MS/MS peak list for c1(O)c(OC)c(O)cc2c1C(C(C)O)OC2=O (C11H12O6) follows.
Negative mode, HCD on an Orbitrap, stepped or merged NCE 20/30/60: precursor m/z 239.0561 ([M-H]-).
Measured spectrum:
108.022:14 109.029:35 123.009:5 124.017:32 137.024:28 138.032:8 152.011:37 180.006:78 180.042:22 194.993:16 195.029:6 224.032:100 239.055:97
